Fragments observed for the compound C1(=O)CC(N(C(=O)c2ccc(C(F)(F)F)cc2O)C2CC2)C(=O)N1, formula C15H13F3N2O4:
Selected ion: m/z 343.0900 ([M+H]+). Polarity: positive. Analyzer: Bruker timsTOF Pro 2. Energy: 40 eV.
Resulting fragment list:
>30%: 189.0166 | 5-30%: 98.0242, 113.0715, 155.0823, 161.0215 | <5%: 110.0608, 127.0871
